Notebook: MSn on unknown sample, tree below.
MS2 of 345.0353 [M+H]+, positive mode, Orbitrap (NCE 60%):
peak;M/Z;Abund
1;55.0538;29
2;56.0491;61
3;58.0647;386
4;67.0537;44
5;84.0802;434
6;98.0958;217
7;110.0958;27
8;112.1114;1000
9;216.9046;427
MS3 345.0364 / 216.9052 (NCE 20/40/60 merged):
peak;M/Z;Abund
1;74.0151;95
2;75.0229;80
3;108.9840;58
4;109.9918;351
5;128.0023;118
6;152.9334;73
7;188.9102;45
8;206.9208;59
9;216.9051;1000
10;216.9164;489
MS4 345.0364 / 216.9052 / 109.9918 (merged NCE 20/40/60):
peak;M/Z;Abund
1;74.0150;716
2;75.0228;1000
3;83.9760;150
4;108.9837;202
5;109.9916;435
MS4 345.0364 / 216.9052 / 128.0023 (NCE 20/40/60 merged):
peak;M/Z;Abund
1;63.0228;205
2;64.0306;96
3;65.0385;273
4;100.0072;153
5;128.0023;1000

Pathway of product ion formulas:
C14H19BrClN2O+, minus C7H16N2 gives C7H3BrClO+, minus CBrO gives C6H3Cl+
Q: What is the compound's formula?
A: C14H18BrClN2O
Q: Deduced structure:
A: CCN1CCCC1CNC(=O)c1cc(Br)ccc1Cl
